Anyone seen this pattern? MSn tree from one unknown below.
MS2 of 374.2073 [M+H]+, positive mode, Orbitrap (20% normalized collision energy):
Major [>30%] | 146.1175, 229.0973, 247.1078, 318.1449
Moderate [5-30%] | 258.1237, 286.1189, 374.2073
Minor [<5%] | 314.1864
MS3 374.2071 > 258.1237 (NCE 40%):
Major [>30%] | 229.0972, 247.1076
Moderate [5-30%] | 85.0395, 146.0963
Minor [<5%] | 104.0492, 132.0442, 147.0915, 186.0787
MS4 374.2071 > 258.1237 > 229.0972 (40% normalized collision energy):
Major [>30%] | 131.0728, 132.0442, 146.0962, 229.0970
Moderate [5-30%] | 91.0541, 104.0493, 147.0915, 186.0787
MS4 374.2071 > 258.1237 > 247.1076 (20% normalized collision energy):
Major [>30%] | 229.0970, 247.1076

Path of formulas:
C20H28N3O4+ -(C6H12O2)-> C14H16N3O2+ -(CH3N)-> C13H13N2O2+
Formula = C20H27N3O4
Smiles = CCC(C)N(CC(=O)OC)C(=O)c1nn(-c2ccc(C(C)C)cc2)cc1O
